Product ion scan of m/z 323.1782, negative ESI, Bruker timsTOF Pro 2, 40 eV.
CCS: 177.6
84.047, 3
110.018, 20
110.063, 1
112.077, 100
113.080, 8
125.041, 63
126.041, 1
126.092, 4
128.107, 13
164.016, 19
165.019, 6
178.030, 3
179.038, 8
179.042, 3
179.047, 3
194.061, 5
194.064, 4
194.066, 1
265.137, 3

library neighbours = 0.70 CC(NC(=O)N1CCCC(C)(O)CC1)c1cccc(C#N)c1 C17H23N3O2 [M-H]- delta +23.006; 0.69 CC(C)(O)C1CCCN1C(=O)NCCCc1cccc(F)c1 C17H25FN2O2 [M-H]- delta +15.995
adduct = [M-H]-
formula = C17H25FN2O3
fragments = 125.041 C7H6FO-, 112.077 C6H10NO-, 110.018 C6H3FO-
smiles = COc1cc(C(C)NC(=O)N2CCCC2C(C)(C)O)ccc1F
name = N-[1-(4-fluoro-3-methoxyphenyl)ethyl]-2-(2-hydroxypropan-2-yl)pyrrolidine-1-carboxamide
